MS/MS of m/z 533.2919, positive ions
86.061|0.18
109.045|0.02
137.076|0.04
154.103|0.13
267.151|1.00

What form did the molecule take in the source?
[2M+H]+
Formula:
C14H19FN2O2
What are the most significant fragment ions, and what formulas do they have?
267.151 C14H20FN2O2+, 154.103 C9H13FN+, 86.061 C4H8NO+
What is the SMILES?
CC(Cc1ccccc1F)NC(=O)C1CC(O)CN1
MS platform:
Bruker timsTOF Pro 2
Energy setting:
20/40/60 eV combined
Collision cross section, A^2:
218.4
